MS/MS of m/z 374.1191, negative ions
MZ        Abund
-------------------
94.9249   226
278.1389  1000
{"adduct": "[M+Cl]-", "neutral_mass": "339.1495", "formula": "C18H18FN5O", "groups": "amide; benzene ring; pyrazole; aryl fluoride", "smiles": "Cn1cc(-c2nn(C)cc2C(=O)Nc2ccc(F)c(C3CC3)c2)cn1", "instrument": "Orbitrap ID-X", "collision_energy": "NCE 15"}
